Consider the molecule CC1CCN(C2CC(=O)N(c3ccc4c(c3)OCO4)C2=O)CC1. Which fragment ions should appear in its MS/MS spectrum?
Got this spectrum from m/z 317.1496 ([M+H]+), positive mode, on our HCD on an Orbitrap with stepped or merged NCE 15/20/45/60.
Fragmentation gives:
317.1490 / 100%
289.1546 / 25%
164.0340 / 11%
152.1066 / 15%
138.0909 / 8%
134.0232 / 46%
126.1273 / 19%
106.0283 / 6%
